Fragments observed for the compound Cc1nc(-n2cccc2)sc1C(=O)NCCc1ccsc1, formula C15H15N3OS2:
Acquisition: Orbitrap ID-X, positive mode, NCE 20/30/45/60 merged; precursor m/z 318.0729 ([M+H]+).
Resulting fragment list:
strong (>30%): 191.0273 [C9H7N2OS+] 318.0728 [C15H16N3OS2+] 163.0324 [C8H7N2S+]
medium (5-30%): 165.0480 [C8H9N2S+] 122.0057 93.0446 73.0105 111.0262 [C6H7S+] 110.0058 [C5H4NS+] 70.9948 119.0602 44.9793
